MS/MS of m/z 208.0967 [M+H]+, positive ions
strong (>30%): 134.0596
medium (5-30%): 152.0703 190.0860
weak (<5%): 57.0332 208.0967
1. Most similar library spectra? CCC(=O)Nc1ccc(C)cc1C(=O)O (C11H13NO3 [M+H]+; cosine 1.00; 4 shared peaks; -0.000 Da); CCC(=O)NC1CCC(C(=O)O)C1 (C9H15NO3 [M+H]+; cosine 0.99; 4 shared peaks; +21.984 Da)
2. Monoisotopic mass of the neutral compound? 207.0895
3. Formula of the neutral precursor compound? C11H13NO3
4. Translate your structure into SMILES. CCC(=O)Nc1c(C)cccc1C(=O)O
5. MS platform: Orbitrap ID-X
6. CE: NCE 15
